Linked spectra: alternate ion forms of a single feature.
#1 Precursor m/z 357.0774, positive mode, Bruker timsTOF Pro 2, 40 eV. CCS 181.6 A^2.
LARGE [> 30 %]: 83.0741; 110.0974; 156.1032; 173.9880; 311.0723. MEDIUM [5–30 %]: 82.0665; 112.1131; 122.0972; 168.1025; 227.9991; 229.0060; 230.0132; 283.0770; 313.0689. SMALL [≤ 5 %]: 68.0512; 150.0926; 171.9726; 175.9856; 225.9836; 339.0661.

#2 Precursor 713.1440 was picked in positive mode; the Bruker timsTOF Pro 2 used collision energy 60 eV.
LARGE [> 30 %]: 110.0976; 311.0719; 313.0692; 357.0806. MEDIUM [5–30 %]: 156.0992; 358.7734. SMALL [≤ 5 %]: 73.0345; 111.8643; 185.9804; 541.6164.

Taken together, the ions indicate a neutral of 356.0701 from 357.0774 as [M+H]+, 356.0684 from 713.1440 as [2M+H]+.
1. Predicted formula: C16H18Cl2N2O3
2. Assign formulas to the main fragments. from the [M+H]+ precursor, 311.0723 C15H17Cl2N2O+; 173.9880 C7H6Cl2N+; 156.1032 C8H14NO2+; 110.0974 C7H12N+; 83.0741 C5H9N+
3. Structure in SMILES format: CC1(C(=O)O)CCN(C2CCN(c3ccc(Cl)cc3Cl)C2=O)C1
